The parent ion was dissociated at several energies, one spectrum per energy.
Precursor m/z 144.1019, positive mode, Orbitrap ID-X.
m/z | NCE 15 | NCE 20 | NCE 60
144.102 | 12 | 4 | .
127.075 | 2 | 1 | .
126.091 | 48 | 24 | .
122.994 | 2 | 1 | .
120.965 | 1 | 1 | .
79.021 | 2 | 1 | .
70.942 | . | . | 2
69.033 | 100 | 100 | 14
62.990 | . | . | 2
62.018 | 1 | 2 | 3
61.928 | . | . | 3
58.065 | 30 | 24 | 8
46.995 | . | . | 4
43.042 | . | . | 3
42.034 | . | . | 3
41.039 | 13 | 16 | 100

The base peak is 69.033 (C4H5O+) when the collision energy is low and 41.039 (C3H5+) when it is high.
1. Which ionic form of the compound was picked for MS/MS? [M+H]+
2. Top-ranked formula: C7H13NO2
3. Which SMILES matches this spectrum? C=C(C)C(=O)NCC(C)O
